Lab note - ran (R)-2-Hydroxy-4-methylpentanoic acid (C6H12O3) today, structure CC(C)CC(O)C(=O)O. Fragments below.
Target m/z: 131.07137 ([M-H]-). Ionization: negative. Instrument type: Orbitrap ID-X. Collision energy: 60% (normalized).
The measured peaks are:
44.99780[0.06] = CHO2-, 67.01834[0.07] = C4H3O-, 69.03416[1.00] = C4H5O-, 85.06541[0.11] = C5H9O-
